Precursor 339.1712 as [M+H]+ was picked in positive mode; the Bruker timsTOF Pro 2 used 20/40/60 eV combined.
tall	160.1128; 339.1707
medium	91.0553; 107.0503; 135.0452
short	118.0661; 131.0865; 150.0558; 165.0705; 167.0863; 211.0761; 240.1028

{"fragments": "240.1028 C15H14NO2+; 160.1128 C11H14N+; 135.0452 C8H7O2+; 107.0503 C7H7O+; 91.0553 C7H7+", "diagnostic_ions": "91.0553 = benzyl/tropylium", "formula": "C20H22N2O3", "rdbe": "11", "smiles": "O=C(O)c1ccc(CNC(=O)C(c2ccccc2)N2CCCC2)cc1", "name": "4-{[2-phenyl-2-(pyrrolidin-1-yl)acetamido]methyl}benzoic acid"}
